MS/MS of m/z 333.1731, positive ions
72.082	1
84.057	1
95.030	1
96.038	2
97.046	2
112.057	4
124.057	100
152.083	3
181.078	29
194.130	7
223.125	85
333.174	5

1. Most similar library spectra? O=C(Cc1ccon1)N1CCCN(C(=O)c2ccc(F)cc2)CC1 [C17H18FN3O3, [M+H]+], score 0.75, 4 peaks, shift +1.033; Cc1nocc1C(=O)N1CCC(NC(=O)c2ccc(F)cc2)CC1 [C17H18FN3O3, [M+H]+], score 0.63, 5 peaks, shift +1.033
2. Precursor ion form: [M+H]+
3. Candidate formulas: C17H21FN4O2 (+2.9 ppm), C13H26F2O7 (+3.5 ppm), C12H27F2N2O4P (-5.5 ppm), C15H29N2O2PS (-8.8 ppm); 39 CHNOPSFCl formulas within 10 ppm
4. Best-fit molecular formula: C17H21FN4O2
5. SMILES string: CC(C)N(CC(=O)Nc1ccc(F)cc1)Cc1noc(C2CC2)n1
6. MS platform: Bruker timsTOF Pro 2
7. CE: 20/40/60 eV combined
8. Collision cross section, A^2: 180.7
